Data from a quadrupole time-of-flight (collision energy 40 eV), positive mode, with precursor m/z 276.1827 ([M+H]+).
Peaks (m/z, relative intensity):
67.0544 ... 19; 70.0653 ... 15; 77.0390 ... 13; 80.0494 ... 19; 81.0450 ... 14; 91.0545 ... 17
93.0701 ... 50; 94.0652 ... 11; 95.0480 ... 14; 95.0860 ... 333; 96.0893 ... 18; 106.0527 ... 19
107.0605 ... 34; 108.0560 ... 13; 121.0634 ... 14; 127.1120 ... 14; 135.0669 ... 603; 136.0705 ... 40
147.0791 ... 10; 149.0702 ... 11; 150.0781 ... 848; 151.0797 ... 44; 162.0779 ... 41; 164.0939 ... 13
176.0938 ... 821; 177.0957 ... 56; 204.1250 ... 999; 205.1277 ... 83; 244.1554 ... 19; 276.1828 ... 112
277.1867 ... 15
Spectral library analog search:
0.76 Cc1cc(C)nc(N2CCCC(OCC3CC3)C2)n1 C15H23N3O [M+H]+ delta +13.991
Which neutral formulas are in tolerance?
C11H22FN5O2 (-1.2 ppm), C14H21N5O (+3.0 ppm), C13H26ClN3O (-3.7 ppm); 8 CHNOPSFCl formulas within 10 ppm
Predicted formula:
C14H21N5O
Which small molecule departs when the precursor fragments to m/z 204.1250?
C4H8O
Structure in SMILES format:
COC1(C)CC(Nc2ccc3nnc(C)n3n2)C1(C)C
